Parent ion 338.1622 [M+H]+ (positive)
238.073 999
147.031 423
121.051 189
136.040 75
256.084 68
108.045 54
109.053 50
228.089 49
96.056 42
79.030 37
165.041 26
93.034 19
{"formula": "C18H19N5O2", "fragments": "256.084 C12H10N5O2+; 238.073 C12H8N5O+; 228.089 C11H10N5O+; 147.031 C6H3N4O+; 136.040 C7H6NO2+; 121.051 C5H5N4+; 108.045 C6H6NO+", "smiles": "O=C(Nc1ccc(OC2CCCCC2)cc1)c1nc2ncccn2n1", "name": "N-[4-(cyclohexyloxy)phenyl]-[1,2,4]triazolo[1,5-a]pyrimidine-2-carboxamide", "instrument": "Bruker timsTOF Pro 2", "collision_energy": "40 eV"}
